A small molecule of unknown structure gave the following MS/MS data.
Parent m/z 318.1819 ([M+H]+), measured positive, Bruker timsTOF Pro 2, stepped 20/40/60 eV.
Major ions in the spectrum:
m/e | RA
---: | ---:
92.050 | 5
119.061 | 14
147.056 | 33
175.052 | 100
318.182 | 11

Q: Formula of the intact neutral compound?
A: C17H23N3O3
Q: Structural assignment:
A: CC(C)COC1CCN(C(=O)c2ccc3[nH]c(=O)n(C)c3c2)C1
Q: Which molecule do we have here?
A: 1-methyl-6-[3-(2-methylpropoxy)pyrrolidine-1-carbonyl]-2,3-dihydro-1H-1,3-benzodiazol-2-one
